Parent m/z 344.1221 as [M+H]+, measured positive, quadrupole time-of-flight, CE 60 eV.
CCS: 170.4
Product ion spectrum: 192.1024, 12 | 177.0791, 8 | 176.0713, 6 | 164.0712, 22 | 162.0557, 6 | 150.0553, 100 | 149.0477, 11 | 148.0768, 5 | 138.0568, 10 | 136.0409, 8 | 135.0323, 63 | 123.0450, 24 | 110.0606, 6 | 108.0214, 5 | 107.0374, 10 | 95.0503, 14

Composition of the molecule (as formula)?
C15H16F3N3O3
Top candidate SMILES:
COc1ccc2c(c1)N(Cc1nc(CC(F)(F)F)no1)CC(C)O2
